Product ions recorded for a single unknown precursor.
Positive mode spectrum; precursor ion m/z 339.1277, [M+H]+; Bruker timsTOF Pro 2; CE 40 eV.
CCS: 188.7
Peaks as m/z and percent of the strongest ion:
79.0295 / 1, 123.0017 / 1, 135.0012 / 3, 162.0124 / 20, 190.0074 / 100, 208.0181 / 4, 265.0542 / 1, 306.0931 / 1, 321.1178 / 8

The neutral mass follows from [M+H]+ as 339.1277 - 1.0073 = 338.1204 Da.
Of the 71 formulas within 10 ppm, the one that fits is C18H18N4OS (+0.9 ppm, RDBE 12).
Formulas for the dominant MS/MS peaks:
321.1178 C18H17N4S+, loss of water (H2O)
190.0074 C8H4N3OS+, loss of C10H15N
162.0124 C7H4N3S+, loss of C11H15NO
Pieces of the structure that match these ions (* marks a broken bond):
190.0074 *C(=O)c1csc(-c2cnccn2)n1
162.0124 *c1csc(-c2cnccn2)n1
Final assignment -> N-(4-tert-butylphenyl)-2-(pyrazin-2-yl)-1,3-thiazole-4-carboxamide, C18H18N4OS, CC(C)(C)c1ccc(NC(=O)c2csc(-c3cnccn3)n2)cc1
